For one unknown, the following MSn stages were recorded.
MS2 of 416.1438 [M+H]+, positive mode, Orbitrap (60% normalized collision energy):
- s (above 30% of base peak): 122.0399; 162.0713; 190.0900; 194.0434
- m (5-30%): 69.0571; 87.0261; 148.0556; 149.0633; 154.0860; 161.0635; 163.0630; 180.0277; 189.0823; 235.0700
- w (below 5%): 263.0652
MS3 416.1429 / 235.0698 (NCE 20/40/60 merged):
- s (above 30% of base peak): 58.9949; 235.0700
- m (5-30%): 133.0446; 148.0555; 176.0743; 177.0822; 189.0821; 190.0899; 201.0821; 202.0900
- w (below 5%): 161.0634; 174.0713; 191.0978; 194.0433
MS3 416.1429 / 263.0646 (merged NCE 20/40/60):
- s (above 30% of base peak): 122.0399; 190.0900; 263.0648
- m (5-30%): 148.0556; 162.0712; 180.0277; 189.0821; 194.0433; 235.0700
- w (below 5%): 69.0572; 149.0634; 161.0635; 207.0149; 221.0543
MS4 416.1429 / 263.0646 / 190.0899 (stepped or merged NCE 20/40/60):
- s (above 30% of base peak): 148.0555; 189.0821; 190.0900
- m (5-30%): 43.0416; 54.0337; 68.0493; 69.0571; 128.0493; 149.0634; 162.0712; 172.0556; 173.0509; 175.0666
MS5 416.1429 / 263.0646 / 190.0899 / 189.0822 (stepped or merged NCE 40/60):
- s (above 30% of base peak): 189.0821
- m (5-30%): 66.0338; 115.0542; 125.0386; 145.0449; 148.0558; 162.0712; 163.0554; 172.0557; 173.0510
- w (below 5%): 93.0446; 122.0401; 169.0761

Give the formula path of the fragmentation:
C21H23FN3O3S+, minus C9H11NO3 gives C12H12FN2S+
C21H23FN3O3S+, minus C8H11NO2 gives C13H12FN2OS+, minus C2HOS gives C11H11FN2+, minus H gives C11H10FN2+
FORMULA: C21H22FN3O3S
SMILES: COc1ccc(NC(=O)CSC2=NC(C)(C)N=C2c2cccc(F)c2)cc1OC
